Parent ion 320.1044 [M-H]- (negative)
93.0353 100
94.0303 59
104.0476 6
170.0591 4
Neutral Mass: 321.1113
Formula: C18H15N3O3
Groups: amide, benzene ring, pyridine
Smiles: c1ccccc1Oc1cc(CNC(=O)c2cc[nH]c(=O)c2)ccn1
Instrument: Bruker timsTOF Pro 2
Collision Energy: 60 eV
Ccs: 186.4
